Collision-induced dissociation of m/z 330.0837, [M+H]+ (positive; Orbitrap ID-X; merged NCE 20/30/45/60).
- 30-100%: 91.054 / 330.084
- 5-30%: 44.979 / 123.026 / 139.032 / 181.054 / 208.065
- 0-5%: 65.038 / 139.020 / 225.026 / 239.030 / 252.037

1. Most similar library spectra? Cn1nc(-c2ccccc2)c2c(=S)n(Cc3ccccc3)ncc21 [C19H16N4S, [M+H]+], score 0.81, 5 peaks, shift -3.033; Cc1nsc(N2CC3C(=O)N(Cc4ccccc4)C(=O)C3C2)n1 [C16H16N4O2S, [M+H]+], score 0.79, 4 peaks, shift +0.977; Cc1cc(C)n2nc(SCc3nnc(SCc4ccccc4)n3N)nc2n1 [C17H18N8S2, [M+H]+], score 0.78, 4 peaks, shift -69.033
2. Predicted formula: C15H15N5S2
3. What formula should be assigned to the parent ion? C15H16N5S2+
4. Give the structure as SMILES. CSc1nc(C)cc(-n2cnc(SCc3ccccc3)n2)n1
5. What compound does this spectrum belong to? 4-[3-(benzylsulfanyl)-1H-1,2,4-triazol-1-yl]-6-methyl-2-(methylsulfanyl)pyrimidine
